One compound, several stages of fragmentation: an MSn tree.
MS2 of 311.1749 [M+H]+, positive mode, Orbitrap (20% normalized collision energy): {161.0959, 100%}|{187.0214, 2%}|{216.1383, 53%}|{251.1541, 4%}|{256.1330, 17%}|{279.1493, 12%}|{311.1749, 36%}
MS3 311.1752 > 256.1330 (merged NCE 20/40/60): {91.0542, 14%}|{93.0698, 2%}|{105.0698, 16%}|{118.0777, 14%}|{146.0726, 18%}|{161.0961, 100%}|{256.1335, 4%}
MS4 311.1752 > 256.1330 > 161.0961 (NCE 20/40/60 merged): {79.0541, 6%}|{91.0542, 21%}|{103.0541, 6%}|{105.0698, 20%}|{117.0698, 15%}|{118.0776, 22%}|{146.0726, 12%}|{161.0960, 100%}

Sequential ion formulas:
C19H23N2O2+ -(C3H5N)-> C16H18NO2+ -(C5H5NO)-> C11H13O+
Elemental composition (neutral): C19H22N2O2
What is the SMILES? CC(C)(C)c1ccc(C(=O)N2CC(Oc3ccncc3)C2)cc1
